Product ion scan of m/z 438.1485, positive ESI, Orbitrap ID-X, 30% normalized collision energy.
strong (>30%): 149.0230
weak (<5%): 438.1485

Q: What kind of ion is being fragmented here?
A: [M+H]+
Q: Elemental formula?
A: C23H23N3O4S
Q: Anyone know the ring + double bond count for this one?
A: 14
Q: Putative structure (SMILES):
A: c1(C2CCN(C(=O)c3ccc4c(c3)OCO4)CC2)nnc(Cc2ccc(OC)cc2)s1
